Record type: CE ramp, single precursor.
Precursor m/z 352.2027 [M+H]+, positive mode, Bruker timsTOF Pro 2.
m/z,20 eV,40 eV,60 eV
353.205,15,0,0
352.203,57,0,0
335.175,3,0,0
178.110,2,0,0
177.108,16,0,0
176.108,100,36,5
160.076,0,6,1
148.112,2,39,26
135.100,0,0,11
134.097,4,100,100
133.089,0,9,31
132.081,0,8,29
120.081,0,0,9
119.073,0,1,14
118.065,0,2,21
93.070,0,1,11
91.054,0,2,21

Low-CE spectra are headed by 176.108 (C11H14NO+); high-CE spectra are headed by 134.097 (C9H12N+).
- Which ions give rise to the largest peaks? 176.108 C11H14NO+, 148.112 C10H14N+, 134.097 C9H12N+, 133.089 C9H11N+, 132.081 C9H10N+, 119.073 C8H9N+, 118.065 C8H8N+, 93.070 C7H9+
- Identify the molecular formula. C21H25N3O2
- Give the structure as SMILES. CN(C)c1cccc(CCC(=O)N2CC(C(N)=O)Cc3ccccc32)c1
